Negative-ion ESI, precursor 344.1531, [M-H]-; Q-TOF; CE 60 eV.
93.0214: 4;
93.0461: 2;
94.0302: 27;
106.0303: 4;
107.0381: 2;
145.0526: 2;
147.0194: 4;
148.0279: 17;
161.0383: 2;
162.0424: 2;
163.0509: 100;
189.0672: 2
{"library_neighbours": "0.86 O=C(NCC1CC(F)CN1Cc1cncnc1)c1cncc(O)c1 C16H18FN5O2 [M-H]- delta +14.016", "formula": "C17H20FN5O2", "fragments": "163.0509 C8H7N2O2-, 147.0194 C7H3N2O2-, 94.0302 C5H4NO-", "smiles": "CN(CC1CC(F)CN1Cc1cncnc1)C(=O)c1cncc(O)c1"}
